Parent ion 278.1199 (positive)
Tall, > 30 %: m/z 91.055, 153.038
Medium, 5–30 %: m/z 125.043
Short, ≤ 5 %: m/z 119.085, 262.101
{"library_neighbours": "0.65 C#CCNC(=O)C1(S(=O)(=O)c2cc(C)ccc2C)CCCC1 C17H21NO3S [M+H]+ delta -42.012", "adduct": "[M+NH4]+", "candidate_formulas": "C12H14F2O4 (+0.2 ppm), C9H19Cl2FN2O (+0.9 ppm), C8H13FN6OS (+2.0 ppm), C15H16O2S (-3.9 ppm), C12H17FO3S (-8.3 ppm); 27 CHNOPSFCl formulas within 10 ppm", "formula": "C15H16O2S", "fragments": "153.038 C8H9OS+; 125.043 C7H9S+; 91.055 C7H7+", "smiles": "Cc1ccc(S(=O)(=O)Cc2ccccc2)c(C)c1", "name": "2,4-dimethyl-1-phenylmethanesulfonylbenzene", "instrument": "Bruker timsTOF Pro 2", "collision_energy": "stepped 20/40/60 eV", "ccs": "238.7"}
